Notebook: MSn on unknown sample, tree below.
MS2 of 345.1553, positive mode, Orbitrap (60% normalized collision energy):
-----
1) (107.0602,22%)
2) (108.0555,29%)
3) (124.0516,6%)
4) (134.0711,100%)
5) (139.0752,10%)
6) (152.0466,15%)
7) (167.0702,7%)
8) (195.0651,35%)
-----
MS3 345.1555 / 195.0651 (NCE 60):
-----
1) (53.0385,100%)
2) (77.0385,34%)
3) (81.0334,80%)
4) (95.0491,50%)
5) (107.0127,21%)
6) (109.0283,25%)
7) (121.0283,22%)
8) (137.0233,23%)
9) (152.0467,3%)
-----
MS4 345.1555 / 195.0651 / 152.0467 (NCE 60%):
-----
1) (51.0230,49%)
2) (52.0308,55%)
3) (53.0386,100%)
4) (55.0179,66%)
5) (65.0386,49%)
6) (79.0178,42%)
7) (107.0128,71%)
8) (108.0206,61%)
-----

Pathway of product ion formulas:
C17H21N4O4+, minus C7H10N4 gives C10H11O4+, minus C2H3O gives C8H8O3+
Q: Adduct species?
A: [M+H]+
Q: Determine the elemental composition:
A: C17H20N4O4
Q: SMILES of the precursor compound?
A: c1(N2CC(NC(=O)c3cc(OC)c(OC)c(OC)c3)C2)cnccn1
